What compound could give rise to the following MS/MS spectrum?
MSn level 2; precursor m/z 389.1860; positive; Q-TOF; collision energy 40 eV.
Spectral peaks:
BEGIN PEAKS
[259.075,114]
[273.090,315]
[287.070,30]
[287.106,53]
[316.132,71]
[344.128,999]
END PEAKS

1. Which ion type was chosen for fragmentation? [M+H]+
2. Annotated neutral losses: C2H7N (dimethylamine or ethylamine) to 344.128
3. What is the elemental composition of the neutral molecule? C19H25ClN6O
4. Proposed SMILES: O=C1CN(c2cc(NCC(c3ccc(Cl)cc3)N(C)C)ncn2)CCN1C
5. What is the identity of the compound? 4-(6-{[2-(4-chlorophenyl)-2-(dimethylamino)ethyl]amino}pyrimidin-4-yl)-1-methylpiperazin-2-one
